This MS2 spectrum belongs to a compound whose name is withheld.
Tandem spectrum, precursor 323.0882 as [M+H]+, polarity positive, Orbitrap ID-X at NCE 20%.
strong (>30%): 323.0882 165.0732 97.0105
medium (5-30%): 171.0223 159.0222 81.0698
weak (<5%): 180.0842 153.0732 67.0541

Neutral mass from [M+H]+: 323.0882 - 1.0073 = 322.0809 Da.
Taking C15H18N2O2S2 from the 43 candidates at 5 ppm (-0.1 ppm error, RDBE 8).
Product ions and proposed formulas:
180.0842 C10H14NS+, loss of C5H5NO2S
171.0223 C6H7N2O2S+, loss of C9H12S
165.0732 C10H13S+, loss of C5H6N2O2S
159.0222 C5H7N2O2S+, loss of C10H12S
97.0105 C5H5S+, loss of C10H14N2O2S
81.0698 C6H9+, loss of C9H10N2O2S2
Likely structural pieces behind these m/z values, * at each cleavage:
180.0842 *NCC1(c2ccsc2)CCCC1
171.0223 *CNS(=O)(=O)c1cccnc1
165.0732 *CC1(c2ccsc2)CCCC1
159.0222 *NS(=O)(=O)c1cccnc1
Formula C15H18N2O2S2 - structure O=S(=O)(NCC1(c2ccsc2)CCCC1)c1cccnc1.
